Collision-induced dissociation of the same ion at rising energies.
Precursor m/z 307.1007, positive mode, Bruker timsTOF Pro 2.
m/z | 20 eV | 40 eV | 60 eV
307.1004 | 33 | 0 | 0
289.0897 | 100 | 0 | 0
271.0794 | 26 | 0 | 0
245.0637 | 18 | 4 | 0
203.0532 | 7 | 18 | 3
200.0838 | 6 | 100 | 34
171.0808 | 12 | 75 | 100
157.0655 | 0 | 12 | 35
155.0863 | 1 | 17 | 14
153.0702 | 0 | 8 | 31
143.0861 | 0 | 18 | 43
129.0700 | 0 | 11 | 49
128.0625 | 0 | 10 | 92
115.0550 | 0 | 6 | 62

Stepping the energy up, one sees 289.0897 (C16H17O3S+) lose its lead to 171.0808 (C12H11O+).
{"adduct": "[M+H]+", "fragments": "289.0897 C16H17O3S+, 271.0794 C16H15O2S+, 245.0637 C14H13O2S+, 203.0532 C12H11OS+, 200.0838 C13H12O2+, 171.0808 C12H11O+, 157.0655 C11H9O+, 155.0863 C12H11+", "formula": "C16H18O4S", "smiles": "O=c1cc(CSCC(O)CO)c2cc3c(cc2o1)CCC3"}
